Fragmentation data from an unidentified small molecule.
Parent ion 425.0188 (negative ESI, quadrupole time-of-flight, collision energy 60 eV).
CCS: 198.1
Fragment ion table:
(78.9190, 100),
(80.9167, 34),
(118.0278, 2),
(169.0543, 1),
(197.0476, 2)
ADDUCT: [M-H]-
NEUTRAL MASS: 426.0249
PRECURSOR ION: C17H18BrN2O4S-
FORMULA: C17H19BrN2O4S
RDBE: 9
SMILES: Cc1cc(Br)oc1C(=O)Nc1ccc(S(=O)(=O)N2CCCCC2)cc1
